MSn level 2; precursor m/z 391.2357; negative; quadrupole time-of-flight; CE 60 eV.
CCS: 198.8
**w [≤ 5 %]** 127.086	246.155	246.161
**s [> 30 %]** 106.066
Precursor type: [M+HCOO]-. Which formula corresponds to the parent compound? C19H30N4O2. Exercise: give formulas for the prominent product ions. 127.086 C6H11N2O-; 106.066 C7H8N-. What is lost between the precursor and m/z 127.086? C14H20N2O3. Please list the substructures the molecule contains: amide, urea, pyridine, piperidine. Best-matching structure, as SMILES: Cc1ccc(CCNC(=O)C2CCCN(C(=O)NCC(C)C)C2)cn1.
